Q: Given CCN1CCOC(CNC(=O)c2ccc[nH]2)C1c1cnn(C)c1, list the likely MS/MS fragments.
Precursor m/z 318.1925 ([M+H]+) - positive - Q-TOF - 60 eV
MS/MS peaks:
94.0290 999 C5H4NO+
95.0605 782 C5H7N2+
109.0763 544 C6H9N2+
125.0715 513 C6H9N2O+
72.0809 289 C4H10N+
148.0867 118 C8H10N3+
98.0607 106 C5H8NO+
121.0763 98 C7H9N2+
80.0495 96 C5H6N+
126.0911 92 C7H12NO+
107.0604 71 C6H7N2+
68.0500 69 C4H6N+
